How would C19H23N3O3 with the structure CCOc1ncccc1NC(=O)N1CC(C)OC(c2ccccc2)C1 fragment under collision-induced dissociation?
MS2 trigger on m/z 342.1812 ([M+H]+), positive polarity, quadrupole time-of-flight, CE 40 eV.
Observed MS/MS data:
81.0448 2 C4H5N2+
84.0445 3 C4H6NO+
91.0295 2 C5H3N2+
103.0548 6 C8H7+
105.0705 5 C8H9+
109.0403 6 C5H5N2O+
119.0246 7 C6H3N2O+
121.0653 6 C8H9O+
137.0353 100 C6H5N2O2+
160.1126 10 C11H14N+
165.0663 4 C8H9N2O2+
178.1231 4 C11H16NO+
CCS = 189.8
